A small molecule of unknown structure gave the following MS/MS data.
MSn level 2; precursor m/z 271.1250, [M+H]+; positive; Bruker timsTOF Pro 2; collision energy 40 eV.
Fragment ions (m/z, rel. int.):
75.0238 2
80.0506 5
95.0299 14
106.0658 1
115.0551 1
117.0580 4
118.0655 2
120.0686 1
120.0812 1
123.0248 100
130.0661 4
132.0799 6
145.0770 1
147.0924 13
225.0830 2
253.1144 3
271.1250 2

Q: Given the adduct [M+H]+, what is the neutral mass? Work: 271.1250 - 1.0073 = 270.1177 Da.
Mass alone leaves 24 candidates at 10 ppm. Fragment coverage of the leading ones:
C13H16F2N2O2 -1.0 ppm, 100%
C16H15FN2O +3.3 ppm, 100%
C6H13F3N8O +4.7 ppm, 91%
C9H12F2N8 +9.0 ppm, 98%
C13H19FN2OS -9.2 ppm, 96%
Fragment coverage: C16H15FN2O equals C13H16F2N2O2. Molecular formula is C16H15FN2O (+3.3 ppm, RDBE 10).
Candidate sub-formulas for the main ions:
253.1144 C16H14FN2+, loss of water (H2O)
132.0799 C9H10N+, loss of C7H6FNO
123.0248 C7H4FO+, loss of C9H12N2
95.0299 C6H4F+, loss of C10H12N2O
The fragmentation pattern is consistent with N1(C(=O)c2ccccc2F)CCCC1c1cccnc1, formula C16H15FN2O.
